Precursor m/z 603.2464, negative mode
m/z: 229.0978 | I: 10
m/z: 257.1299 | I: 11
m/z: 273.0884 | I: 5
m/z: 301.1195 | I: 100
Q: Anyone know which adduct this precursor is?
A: [2M-H]-
Q: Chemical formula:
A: C16H18N2O4
Q: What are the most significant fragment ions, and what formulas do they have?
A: 301.1195 C16H17N2O4-, 273.0884 C14H13N2O4-, 257.1299 C15H17N2O2-, 229.0978 C13H13N2O2-
Q: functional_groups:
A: carboxylic acid, amide, lactam, benzene ring
Q: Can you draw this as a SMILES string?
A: O=C(O)C1(NC(=O)c2ccc(N3CCCC3=O)cc2)CCC1
Q: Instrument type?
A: Bruker timsTOF Pro 2
Q: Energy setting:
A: 40 eV
Q: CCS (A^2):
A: 240.6
